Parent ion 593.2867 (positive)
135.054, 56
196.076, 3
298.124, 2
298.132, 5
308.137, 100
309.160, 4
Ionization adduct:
[2M+Na]+
Neutral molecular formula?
C16H19N3O2
Precursor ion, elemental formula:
C32H38N6NaO4+
Inferred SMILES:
Cc1nc(NC(=O)NC2(c3ccccc3)CCC2)oc1C
Instrument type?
Bruker timsTOF Pro 2
CE:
40 eV
CCS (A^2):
249.5
